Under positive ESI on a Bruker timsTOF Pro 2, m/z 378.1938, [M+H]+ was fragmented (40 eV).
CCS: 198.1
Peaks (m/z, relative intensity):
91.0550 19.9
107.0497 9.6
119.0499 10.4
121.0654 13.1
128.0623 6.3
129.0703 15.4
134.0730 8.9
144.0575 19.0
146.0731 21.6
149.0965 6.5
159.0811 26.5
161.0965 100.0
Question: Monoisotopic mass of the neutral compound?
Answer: 377.1852
Question: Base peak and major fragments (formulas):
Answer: 161.0965 C11H13O+, 159.0811 C11H11O+, 144.0575 C8H6N3+, 129.0703 C10H9+, 91.0550 C7H7+
Question: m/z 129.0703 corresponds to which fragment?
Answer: C10H9+
Question: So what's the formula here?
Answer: C21H23N5O2
Question: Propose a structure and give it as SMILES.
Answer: n1nn(CC(=O)N(C)C2CC(c3cccc(OC)c3)C2)nc1-c1ccccc1
